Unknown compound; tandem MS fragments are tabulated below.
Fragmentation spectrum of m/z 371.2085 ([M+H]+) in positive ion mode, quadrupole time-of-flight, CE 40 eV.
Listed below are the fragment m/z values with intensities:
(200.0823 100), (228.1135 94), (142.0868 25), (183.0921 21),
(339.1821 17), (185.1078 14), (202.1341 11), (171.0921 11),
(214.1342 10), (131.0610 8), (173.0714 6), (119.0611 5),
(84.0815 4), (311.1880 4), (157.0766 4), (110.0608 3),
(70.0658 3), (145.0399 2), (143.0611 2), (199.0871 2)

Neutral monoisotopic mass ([M+H]+): 371.2085 - 1.0073 = 370.2012 Da
57 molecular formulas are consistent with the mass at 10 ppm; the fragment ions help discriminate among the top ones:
C20H26N4O3 +2.0 ppm, 100%
C10H24F2N10O3 +3.1 ppm, 92%
C18H23FN8 -4.7 ppm, 86%
C20H26F4N2 -5.4 ppm, 77%
The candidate C20H26N4O3 wins on explained fragment intensity; error +2.0 ppm, RDBE 10.
Major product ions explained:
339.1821 C19H23N4O2+, loss of methanol (CH4O)
228.1135 C13H14N3O+, loss of C7H13NO2
200.0823 C11H10N3O+, loss of C9H17NO2
183.0921 C12H11N2+, loss of C8H16N2O3
142.0868 C7H12NO2+, loss of C13H15N3O
Fragmentation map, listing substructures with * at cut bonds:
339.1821 *C(=O)N1CCCC(C(=O)N2CCC(c3c[nH]c4ncccc34)CC2)C1
228.1135 *C(=O)N1CCC(c2c[nH]c3ncccc23)CC1
183.0921 *CCC(CC*)c1c[nH]c2ncccc12
142.0868 *C1CCCN(C(=O)OC)C1
In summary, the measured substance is c12ncccc1c(C1CCN(C(=O)C3CCCN(C(=O)OC)C3)CC1)c[nH]2, of composition C20H26N4O3.
